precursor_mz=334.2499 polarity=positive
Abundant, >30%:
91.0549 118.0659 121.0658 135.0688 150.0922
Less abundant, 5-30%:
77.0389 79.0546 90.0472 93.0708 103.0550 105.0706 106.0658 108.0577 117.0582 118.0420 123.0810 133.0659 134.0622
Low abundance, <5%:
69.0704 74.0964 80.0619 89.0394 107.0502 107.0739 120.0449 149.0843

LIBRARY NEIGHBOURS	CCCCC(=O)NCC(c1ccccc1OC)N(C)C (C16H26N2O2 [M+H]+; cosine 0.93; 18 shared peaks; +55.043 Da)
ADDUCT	[M+H]+
FORMULA	C19H31N3O2
DIAGNOSTIC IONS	91.0549 = benzyl/tropylium; 77.0389 = phenyl
SMILES	CCN(CC)C(CNC(=O)NC1CCCC1)c1cccc(OC)c1
INSTRUMENT	Bruker timsTOF Pro 2
COLLISION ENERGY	60 eV
CCS	185.4
